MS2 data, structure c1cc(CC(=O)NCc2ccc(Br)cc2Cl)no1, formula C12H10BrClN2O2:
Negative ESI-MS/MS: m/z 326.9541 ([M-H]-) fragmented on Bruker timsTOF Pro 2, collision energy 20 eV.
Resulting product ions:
78.918:10, 82.030:8, 124.028:100, 245.911:8, 245.916:10.
CCS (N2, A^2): 165.8
